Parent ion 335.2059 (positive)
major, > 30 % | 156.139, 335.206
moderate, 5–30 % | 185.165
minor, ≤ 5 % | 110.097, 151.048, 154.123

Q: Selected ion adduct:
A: [M+H]+
Q: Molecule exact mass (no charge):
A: 334.1980
Q: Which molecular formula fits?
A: C15H25F3N4O
Q: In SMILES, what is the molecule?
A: n1ccn(CC(F)(F)F)c1CNCC1CCN(CC(C)O)CC1
Q: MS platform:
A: Bruker timsTOF Pro 2
Q: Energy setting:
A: 20 eV
Q: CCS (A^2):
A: 168.9
